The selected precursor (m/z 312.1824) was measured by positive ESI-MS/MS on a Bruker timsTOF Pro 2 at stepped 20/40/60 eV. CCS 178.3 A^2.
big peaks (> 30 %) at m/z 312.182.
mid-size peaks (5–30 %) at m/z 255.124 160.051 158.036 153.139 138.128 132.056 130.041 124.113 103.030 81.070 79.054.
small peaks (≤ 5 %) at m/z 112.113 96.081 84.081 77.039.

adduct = [M+H]+
neutral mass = 311.1746
formula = C17H21N5O
rdbe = 10
smiles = O=C(NCC1CCCCN1C1CC1)c1cnc2nccnc2c1
